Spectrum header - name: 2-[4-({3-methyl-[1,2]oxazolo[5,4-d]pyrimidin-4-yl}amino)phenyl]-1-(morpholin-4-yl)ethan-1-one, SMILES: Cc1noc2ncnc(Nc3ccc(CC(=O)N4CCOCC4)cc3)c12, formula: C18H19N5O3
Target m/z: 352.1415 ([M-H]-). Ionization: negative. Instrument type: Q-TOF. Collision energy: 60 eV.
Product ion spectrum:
质荷比	相对强度	归属
167.0491	5
168.0562	17
179.0483	4
180.0558	3
195.0434	18
222.0546	39
223.0625	100	C12H7N4O-
238.0848	4
CCS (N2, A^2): 198.0
